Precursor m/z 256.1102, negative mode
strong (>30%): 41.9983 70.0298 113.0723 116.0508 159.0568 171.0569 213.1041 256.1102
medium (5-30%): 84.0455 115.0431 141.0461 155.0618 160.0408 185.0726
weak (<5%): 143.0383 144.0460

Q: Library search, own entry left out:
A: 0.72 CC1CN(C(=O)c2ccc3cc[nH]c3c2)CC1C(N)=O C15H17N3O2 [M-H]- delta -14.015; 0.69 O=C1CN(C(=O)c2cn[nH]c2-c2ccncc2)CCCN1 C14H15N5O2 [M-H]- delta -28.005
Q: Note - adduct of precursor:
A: [M-H]-
Q: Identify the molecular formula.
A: C14H15N3O2
Q: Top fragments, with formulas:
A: 213.1041 C13H13N2O-, 171.0569 C10H7N2O-, 159.0568 C9H7N2O-, 141.0461 C9H5N2-, 116.0508 C8H6N-, 113.0723 C5H9N2O-, 70.0298 C3H4NO-, 41.9983 CNO-
Q: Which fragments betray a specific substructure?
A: 41.9983 = cyanate
Q: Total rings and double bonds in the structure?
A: 9
Q: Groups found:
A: amide, benzene ring, indole, pyrrolidine
Q: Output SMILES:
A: NC(=O)C1CCN(C(=O)c2ccc3[nH]ccc3c2)C1
Q: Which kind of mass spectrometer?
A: Orbitrap ID-X
Q: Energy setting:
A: NCE 45%
